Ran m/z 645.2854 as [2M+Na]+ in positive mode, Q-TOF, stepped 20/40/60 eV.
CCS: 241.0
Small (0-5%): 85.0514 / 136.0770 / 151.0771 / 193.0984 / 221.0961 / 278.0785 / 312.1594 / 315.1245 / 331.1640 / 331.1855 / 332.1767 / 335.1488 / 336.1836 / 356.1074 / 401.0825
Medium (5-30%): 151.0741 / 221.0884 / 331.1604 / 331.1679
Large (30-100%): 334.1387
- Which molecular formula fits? C14H21N3O5
- Ion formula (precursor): C28H42N6NaO10+
- Proposed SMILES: CC(C)(C)c1noc(CCC(=O)N2CCOCC2C(=O)O)n1
